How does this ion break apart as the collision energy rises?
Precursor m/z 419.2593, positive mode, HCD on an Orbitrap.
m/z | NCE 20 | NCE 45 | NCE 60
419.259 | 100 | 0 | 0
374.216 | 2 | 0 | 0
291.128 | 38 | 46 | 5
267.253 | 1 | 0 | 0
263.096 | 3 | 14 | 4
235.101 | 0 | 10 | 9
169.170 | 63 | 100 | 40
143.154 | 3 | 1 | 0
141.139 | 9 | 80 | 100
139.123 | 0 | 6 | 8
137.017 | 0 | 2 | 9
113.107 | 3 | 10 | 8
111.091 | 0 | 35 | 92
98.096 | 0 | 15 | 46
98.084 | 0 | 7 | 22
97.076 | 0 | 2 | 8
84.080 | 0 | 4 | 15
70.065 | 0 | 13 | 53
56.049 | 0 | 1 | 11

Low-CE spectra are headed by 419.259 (C21H35N6OS+); high-CE spectra are headed by 141.139 (C8H17N2+).
adduct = [M+H]+
fragments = 291.128 C14H19N4OS+, 263.096 C12H15N4OS+, 169.170 C10H21N2+, 141.139 C8H17N2+, 113.107 C6H13N2+, 111.091 C6H11N2+, 98.096 C6H12N+, 98.084 C5H10N2+
formula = C21H34N6OS
smiles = CC(C)N1CCN(CCCN2CCN(Cc3nc(-c4cccs4)no3)CC2)CC1
